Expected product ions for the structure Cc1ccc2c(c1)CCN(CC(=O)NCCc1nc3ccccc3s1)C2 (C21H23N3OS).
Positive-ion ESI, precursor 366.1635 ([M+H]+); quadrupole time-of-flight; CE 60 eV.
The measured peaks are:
Intense [above 30% of base peak]	119.086 [C9H11+],131.086 [C10H11+],133.102 [C10H13+],145.089 [C10H11N+],160.113 [C11H14N+],162.038 [C9H8NS+]
Moderate [5-30%]	91.054 [C7H7+],109.011
CCS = 194.6
